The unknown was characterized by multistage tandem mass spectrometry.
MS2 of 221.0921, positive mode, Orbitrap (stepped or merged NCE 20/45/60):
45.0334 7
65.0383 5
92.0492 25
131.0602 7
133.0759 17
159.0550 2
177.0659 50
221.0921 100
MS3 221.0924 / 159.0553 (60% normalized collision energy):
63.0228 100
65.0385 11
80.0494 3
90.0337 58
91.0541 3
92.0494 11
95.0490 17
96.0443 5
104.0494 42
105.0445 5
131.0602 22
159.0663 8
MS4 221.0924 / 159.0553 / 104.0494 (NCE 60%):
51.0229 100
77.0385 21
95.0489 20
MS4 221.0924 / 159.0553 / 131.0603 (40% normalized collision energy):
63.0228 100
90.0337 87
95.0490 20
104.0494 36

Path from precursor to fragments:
C11H13N2O3+, minus C2H6O2 gives C9H7N2O+, minus C2HNO gives C7H6N+
C11H13N2O3+, minus C2H6O2 gives C9H7N2O+, minus CO gives C8H7N2+
Anyone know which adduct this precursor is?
[M+H]+
Deduce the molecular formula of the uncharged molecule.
C11H12N2O3
Connectivity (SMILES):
Cc1nc2cc(C(=O)O)ccc2n1CCO
